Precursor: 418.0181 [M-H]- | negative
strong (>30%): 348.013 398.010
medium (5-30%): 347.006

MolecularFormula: C17H10F5NO4S
MS2 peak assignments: 398.010 C17H8F4NO4S-
Characteristic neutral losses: FH (hydrogen fluoride) to 398.010
Assign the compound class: Organooxygen compounds / Ethers
Putative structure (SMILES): N#Cc1cc(F)cc(Oc2ccc(S(=O)(=O)C(F)F)c3c2CC(F)(F)C3O)c1
Putative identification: (Rac)-PT2399
Which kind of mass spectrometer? Orbitrap ID-X
Energy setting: NCE 15
